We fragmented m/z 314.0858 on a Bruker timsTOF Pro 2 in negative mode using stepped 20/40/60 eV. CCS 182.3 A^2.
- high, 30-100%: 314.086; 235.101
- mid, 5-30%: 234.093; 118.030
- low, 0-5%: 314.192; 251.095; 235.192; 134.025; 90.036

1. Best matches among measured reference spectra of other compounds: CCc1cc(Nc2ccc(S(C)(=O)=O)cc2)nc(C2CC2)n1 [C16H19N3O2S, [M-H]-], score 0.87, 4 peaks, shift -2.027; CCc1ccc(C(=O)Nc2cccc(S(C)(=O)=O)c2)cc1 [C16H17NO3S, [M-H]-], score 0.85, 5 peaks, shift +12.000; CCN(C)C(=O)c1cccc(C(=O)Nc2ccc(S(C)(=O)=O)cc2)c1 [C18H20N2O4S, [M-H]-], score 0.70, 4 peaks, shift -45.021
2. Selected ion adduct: [M-H]-
3. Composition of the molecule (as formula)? C17H17NO3S
4. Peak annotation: 235.101 C16H13NO-; 234.093 C16H12NO-; 118.030 C7H4NO-; 90.036 C6H4N-
5. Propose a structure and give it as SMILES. CS(=O)(=O)c1ccc(NC(=O)c2ccc3c(c2)CCC3)cc1
